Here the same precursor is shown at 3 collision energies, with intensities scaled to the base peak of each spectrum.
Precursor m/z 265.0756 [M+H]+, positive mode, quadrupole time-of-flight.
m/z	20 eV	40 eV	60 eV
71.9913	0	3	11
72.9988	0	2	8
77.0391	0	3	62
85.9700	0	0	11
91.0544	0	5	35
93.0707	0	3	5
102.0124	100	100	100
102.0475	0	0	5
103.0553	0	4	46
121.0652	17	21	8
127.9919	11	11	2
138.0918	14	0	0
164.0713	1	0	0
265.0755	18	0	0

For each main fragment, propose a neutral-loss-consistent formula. 138.0918 C8H12NO+, 127.9919 C3H2N3OS+, 121.0652 C8H9O+, 103.0553 C8H7+, 102.0124 C2H4N3S+, 91.0544 C7H7+, 77.0391 C6H5+
Suggest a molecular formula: C11H12N4O2S
Give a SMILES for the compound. Oc1cccc(CCNC(=O)Nc2cnns2)c1
Best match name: 1-[2-(3-hydroxyphenyl)ethyl]-3-(1,2,3-thiadiazol-5-yl)urea
